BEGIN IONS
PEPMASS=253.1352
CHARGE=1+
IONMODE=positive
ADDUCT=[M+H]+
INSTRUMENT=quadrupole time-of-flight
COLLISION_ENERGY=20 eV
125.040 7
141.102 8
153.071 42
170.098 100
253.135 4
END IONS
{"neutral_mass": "252.1274", "precursor_ion": "C13H18FN2O2+", "fragments": "170.098 C9H13FNO+; 153.071 C9H10FO+; 141.102 C7H13N2O+; 125.040 C7H6FO+", "formula": "C13H17FN2O2", "groups": "urea, benzene ring, aryl fluoride", "smiles": "C=CCNC(=O)NC(C)COc1ccccc1F"}
